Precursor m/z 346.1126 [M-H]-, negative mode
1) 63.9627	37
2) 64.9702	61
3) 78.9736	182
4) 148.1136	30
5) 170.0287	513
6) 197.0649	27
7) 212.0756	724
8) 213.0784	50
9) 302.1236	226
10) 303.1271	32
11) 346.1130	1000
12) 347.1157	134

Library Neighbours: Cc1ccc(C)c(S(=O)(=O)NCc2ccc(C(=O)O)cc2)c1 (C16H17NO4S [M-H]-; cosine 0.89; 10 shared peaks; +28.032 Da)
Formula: C18H21NO4S
Fragments: 302.1236 C17H20NO2S-, 212.0756 C10H14NO2S-, 170.0287 C7H8NO2S-, 78.9736 HNO2S-, 64.9702 HO2S-, 63.9627 O2S-
Rdbe: 9
Groups: carboxylic acid; sulfonamide; benzene ring
Smiles: Cc1cc(C)c(C)c(S(=O)(=O)NCc2ccc(C(=O)O)cc2)c1C
Instrument: Bruker timsTOF Pro 2
Collision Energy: stepped 20/40/60 eV
Ccs: 177.1
